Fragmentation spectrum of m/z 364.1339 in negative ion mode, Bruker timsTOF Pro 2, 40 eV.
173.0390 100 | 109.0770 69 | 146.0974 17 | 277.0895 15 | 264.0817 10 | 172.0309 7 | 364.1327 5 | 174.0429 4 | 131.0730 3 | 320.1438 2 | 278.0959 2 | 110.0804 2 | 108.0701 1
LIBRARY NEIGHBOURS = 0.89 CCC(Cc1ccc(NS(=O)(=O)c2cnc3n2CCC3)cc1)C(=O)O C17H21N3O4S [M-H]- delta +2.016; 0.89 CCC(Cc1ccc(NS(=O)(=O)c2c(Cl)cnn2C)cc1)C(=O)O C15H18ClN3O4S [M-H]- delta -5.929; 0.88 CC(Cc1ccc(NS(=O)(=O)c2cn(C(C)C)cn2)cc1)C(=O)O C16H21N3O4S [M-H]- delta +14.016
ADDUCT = [M-H]-
FORMULA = C17H23N3O4S
FRAGMENTS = 173.0390 C6H9N2O2S-, 146.0974 C10H12N-, 109.0770 C6H9N2-
SMILES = CCC(Cc1ccc(NS(=O)(=O)c2c(C)nn(C)c2C)cc1)C(=O)O
